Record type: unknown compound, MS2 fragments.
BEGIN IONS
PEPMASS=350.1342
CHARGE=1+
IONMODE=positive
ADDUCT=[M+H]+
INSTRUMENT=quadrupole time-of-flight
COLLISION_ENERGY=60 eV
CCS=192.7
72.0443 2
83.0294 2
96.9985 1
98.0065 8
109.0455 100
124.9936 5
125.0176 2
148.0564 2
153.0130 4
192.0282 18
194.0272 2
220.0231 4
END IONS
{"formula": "C17H20FN3O2S", "smiles": "n1cc(C(=O)NCCC(=O)NC(C)C)sc1Cc1ccc(F)cc1"}
